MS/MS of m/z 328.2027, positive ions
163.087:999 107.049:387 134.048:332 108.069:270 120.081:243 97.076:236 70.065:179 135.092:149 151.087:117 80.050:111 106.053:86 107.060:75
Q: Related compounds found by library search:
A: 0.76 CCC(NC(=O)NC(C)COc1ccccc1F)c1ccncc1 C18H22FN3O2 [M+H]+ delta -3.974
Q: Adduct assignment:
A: [M+H-CH3OH]+
Q: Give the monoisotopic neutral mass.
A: 359.2209
Q: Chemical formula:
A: C20H29N3O3
Q: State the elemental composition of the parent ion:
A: C19H26N3O2+
Q: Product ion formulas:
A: 163.087 C9H11N2O+, 151.087 C8H11N2O+, 135.092 C8H11N2+, 134.048 C7H6N2O+, 120.081 C8H10N+, 108.069 C6H8N2+, 107.049 C7H7O+, 70.065 C4H8N+
Q: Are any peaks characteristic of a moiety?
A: 70.065 = pyrrolinium (proline/pyrrolidine immonium)
Q: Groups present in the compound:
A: amide, methoxy, pyridine, pyrrolidine
Q: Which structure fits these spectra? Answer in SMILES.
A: COc1cncc(C(=O)N2CC(NC(=O)C3CC(C)C3)C(C)(C)C2)c1C
Q: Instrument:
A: Bruker timsTOF Pro 2
Q: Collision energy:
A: 40 eV
Q: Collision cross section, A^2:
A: 179.5
